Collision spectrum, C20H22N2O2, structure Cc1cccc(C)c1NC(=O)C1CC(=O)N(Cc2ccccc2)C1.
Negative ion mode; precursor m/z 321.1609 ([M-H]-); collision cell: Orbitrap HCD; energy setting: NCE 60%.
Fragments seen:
- MAJOR, >30%: 120.0812 [C8H10N-]	156.0811 [C11H10N-]	170.0967 [C12H12N-]	174.0916 [C11H12NO-]	202.0864 [C12H12NO2-]
- MODERATE, 5-30%: 41.9980 [CNO-]	55.0184 [C3H3O-]	109.0163 [C5H3NO2-]	130.0655 [C9H8N-]	146.0604 [C9H8NO-]	158.0603 [C10H8NO-]	158.0966 [C11H12N-]	160.0760 [C10H10NO-]	184.0759 [C12H10NO-]	188.0708 [C11H10NO2-]
- MINOR, <5%: 53.0027 [C3HO-]	132.0811 [C9H10N-]	143.0733 [C10H9N-]	200.0708 [C12H10NO2-]	201.0787 [C12H11NO2-]
